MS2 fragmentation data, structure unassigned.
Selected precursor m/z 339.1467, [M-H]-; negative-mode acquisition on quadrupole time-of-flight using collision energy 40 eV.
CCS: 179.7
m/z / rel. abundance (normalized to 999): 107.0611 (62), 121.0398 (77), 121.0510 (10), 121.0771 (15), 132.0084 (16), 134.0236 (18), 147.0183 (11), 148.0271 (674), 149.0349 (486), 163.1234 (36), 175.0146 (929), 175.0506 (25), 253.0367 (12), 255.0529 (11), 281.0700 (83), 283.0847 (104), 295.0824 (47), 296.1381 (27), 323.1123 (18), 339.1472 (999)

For [M-H]- the neutral molecule weighs 339.1467 + 1.0073 = 340.1540.
Candidate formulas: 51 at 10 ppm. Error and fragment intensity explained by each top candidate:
C11H20N10OS -0.7 ppm, 100%
C18H20N4O3 +1.3 ppm, 100%
C15H21FN4O4 -2.1 ppm, 98%
C16H25N2O4P -3.6 ppm, 100%
Equal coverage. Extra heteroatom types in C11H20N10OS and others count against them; C18H20N4O3 stands (+1.3 ppm, RDBE 11).
Can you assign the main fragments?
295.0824 C15H11N4O3-, loss of C3H8
283.0847 C14H11N4O3-, loss of butene (C4H8)
175.0146 C8H3N2O3-, loss of C10H16N2
163.1234 C10H15N2-, loss of C8H4N2O3
149.0349 C7H5N2O2-, loss of C11H14N2O
148.0271 C7H4N2O2-, loss of C11H15N2O
121.0398 C6H5N2O-, loss of C12H14N2O2
107.0611 C6H7N2-, loss of C12H12N2O3
These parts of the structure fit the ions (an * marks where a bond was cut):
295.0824 *Cn1ncc(C(=O)Nc2ccc3oc(=O)[nH]c3c2)c1C1CC1
283.0847 *n1ncc(C(=O)Nc2ccc3oc(=O)[nH]c3c2)c1C1CC1
175.0146 *C(=O)Nc1ccc2oc(=O)[nH]c2c1
163.1234 *c1cnn(CC(C)C)c1C1CC1
Correct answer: CC(C)Cn1ncc(C(=O)Nc2ccc3oc(=O)[nH]c3c2)c1C1CC1 with formula C18H20N4O3
